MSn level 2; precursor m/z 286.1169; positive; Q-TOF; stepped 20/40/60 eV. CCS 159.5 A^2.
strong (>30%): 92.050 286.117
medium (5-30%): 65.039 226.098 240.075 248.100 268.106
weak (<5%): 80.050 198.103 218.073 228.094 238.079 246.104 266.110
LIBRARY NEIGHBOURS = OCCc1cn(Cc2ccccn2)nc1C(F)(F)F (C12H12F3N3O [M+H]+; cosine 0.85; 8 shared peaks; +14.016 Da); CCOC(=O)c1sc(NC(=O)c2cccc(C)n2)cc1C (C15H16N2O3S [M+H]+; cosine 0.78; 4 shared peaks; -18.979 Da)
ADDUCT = [M+H]+
FORMULA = C13H14F3N3O
FRAGMENTS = 240.075 C11H9F3N3+, 226.098 C13H12N3O+, 92.050 C6H6N+
SMILES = OCCCc1cn(Cc2ccccn2)nc1C(F)(F)F
NAME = 3-{1-[(pyridin-2-yl)methyl]-3-(trifluoromethyl)-1H-pyrazol-4-yl}propan-1-ol
